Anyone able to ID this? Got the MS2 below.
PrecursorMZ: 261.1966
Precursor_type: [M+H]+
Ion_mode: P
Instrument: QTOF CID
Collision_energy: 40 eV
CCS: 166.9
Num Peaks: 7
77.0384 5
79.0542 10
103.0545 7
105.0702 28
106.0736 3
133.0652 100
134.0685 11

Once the [M+H]+ adduct is accounted for, M = 261.1966 - 1.0073 = 260.1893 Da.
Filtering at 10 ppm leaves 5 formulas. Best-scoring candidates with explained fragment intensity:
C16H24N2O +1.8 ppm, 92%
C13H25FN2O2 -2.6 ppm, 2%
C9H21FN8 +7.7 ppm, 67%
Top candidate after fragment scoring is C16H24N2O at +1.8 ppm with RDBE 6.
Fragment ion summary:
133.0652 C9H9O+, loss of C7H16N2
105.0702 C8H9+, loss of C8H16N2O
103.0545 C8H7+, loss of C8H18N2O
79.0542 C6H7+, loss of C10H18N2O
77.0384 C6H5+, loss of C10H20N2O; phenyl
Annotated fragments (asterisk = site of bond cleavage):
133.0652 *C(=O)c1ccc(CC)cc1
105.0702 *c1ccc(CC)cc1
103.0545 *c1ccc(CC)cc1
79.0542 *c1ccc(*)cc1
Final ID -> CCc1ccc(C(=O)N2CCCC(C(C)N)C2)cc1 | C16H24N2O
